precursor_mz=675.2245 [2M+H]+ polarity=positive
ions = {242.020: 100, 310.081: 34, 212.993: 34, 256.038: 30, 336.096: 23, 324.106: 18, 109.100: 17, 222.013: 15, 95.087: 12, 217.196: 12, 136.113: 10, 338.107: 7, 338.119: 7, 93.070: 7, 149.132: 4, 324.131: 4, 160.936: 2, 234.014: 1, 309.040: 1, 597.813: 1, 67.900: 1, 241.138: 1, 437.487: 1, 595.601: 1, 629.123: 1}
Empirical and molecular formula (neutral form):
C13H18F3N3O2S
Key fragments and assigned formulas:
242.020 C6H7F3N3O2S+; 109.100 C8H13+; 95.087 C7H11+; 93.070 C7H9+
Annotated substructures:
sulfonamide; pyrazole; trifluoromethyl
Q: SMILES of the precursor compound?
Cn1cc(S(=O)(=O)N2CC(C)(C)C2C2CC2)c(C(F)(F)F)n1
MS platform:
Bruker timsTOF Pro 2
Energy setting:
40 eV
CCS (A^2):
231.4
